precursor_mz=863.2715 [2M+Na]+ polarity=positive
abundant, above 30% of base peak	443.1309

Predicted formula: C20H19F3N4O3. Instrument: Bruker timsTOF Pro 2. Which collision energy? 40 eV. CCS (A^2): 276.6.
